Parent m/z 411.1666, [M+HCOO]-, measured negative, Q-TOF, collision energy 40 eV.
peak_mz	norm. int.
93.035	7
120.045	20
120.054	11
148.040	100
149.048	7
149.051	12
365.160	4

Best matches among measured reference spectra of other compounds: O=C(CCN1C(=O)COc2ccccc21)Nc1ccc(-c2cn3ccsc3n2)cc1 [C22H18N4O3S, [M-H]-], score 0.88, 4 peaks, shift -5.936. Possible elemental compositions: C15H31ClN4S2 (+1.4 ppm), C20H22N4O3 (-2.2 ppm), C19H27ClN2O3 (-7.2 ppm), C20H22F4N2 (-9.6 ppm); 66 CHNOPSFCl formulas within 10 ppm. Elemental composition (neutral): C20H22N4O3. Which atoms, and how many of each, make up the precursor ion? C21H23N4O5-. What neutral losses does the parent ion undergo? CH2O2 (formic acid from the adduct) to 365.160. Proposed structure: O=C(CCN1C(=O)COc2ccccc21)Nc1ccc(N2CCCC2)nc1.
